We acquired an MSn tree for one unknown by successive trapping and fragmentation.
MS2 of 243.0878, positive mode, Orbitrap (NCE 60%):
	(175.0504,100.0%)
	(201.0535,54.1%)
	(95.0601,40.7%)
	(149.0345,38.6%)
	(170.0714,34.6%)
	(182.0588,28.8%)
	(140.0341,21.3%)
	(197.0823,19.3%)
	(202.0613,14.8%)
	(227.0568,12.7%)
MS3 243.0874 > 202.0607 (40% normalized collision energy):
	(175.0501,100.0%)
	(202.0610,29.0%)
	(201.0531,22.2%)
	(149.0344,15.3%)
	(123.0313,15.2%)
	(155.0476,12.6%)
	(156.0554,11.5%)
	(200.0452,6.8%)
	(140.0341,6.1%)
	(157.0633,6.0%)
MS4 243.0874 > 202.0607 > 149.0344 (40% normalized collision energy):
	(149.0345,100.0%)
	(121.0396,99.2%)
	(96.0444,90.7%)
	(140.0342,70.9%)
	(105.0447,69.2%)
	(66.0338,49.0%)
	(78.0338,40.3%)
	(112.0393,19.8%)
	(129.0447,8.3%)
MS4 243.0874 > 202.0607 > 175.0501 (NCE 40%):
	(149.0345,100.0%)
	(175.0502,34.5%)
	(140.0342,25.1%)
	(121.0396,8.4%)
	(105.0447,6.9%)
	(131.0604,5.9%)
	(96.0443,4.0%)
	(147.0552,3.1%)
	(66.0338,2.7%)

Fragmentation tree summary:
C12H11N4O2+ -(C2H3N)-> C10H8N3O2+ -(C3H3N)-> C7H5N2O2+
C12H11N4O2+ -(C2H3N)-> C10H8N3O2+ -(CHN)-> C9H7N2O2+
ADDUCT	[M+H]+
FORMULA	C12H10N4O2
SMILES	Cn1cc(-c2cn3ccc(C(=O)O)cc3n2)cn1
